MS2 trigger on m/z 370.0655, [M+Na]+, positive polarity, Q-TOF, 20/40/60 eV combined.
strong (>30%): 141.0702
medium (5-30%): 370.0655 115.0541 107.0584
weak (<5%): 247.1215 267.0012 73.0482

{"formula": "C16H17N3O2S2", "precursor_ion": "C16H17N3NaO2S2+", "smiles": "CCCNc1nnc(S(=O)(=O)Cc2cccc3ccccc23)s1"}
